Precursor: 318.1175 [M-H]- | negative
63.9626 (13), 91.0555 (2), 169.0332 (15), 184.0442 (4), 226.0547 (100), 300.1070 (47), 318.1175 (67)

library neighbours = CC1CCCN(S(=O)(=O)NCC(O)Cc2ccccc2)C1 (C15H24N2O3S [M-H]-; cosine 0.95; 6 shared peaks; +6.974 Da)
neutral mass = 319.1242
candidate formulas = C10H21N7OS2 (-0.4 ppm), C17H21NO3S (+1.8 ppm), C14H22FNO4S (-1.8 ppm); 18 CHNOPSFCl formulas within 5 ppm
formula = C17H21NO3S
precursor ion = C17H20NO3S-
rdbe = 8
smiles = Cc1cccc(CS(=O)(=O)NCC(O)Cc2ccccc2)c1
instrument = Orbitrap ID-X
collision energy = 20% (normalized)
